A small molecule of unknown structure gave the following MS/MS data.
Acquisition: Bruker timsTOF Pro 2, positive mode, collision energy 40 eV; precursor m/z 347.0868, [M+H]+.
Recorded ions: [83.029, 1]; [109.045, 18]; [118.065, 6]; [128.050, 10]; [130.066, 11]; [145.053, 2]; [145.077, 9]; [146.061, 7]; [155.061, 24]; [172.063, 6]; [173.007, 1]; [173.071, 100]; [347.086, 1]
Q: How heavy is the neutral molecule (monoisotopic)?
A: 346.0787
Q: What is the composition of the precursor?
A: C17H16FN2O3S+
Q: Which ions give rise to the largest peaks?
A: 173.071 C10H9N2O+; 172.063 C10H8N2O+; 146.061 C9H8NO+; 130.066 C9H8N+; 128.050 C9H6N+; 118.065 C8H8N+; 109.045 C7H6F+
Q: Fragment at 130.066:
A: C9H8N+
Q: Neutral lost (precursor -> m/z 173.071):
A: C7H7FO2S
Q: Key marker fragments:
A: 109.045 = fluorobenzyl
Q: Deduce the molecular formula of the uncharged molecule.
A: C17H15FN2O3S
Q: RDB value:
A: 11
Q: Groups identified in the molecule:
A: sulfonamide; benzene ring; pyridine; aryl fluoride
Q: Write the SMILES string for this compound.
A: c1(C)cc(F)ccc1S(=O)(=O)NCc1cc(=O)[nH]c2ccccc12
